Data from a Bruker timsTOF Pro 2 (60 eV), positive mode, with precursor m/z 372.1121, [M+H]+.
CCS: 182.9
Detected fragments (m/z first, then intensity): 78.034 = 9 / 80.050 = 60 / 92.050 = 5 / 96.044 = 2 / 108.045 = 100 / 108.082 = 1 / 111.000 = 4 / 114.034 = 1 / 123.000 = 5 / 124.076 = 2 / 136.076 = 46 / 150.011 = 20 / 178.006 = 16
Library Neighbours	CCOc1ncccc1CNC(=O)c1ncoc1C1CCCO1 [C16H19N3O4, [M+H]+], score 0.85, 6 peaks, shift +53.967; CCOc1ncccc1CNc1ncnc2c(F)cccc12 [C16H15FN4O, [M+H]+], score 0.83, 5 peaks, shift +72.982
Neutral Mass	371.1037
Formula	C19H18ClN3O3
Fragments	178.006 C9H5ClNO+; 150.011 C8H5ClN+; 136.076 C8H10NO+; 108.045 C6H6NO+; 80.050 C5H6N+
Smiles	CCn1cccc(CNC(=O)c2c(-c3ccccc3Cl)noc2C)c1=O
